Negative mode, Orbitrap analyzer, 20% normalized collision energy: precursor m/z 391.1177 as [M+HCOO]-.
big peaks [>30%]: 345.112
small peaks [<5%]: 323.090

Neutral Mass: 346.1197
Candidate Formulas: C17H19ClN4O2 (-0.5 ppm), C9H23ClN6O4S (+1.4 ppm), C15H20F6S (+1.5 ppm), C20H17F3O2 (+4.1 ppm); 42 CHNOPSFCl formulas within 5 ppm
Formula: C17H19ClN4O2
Smiles: Cc1nccc(NC2COCCC2NC(=O)c2ccc(Cl)cc2)n1
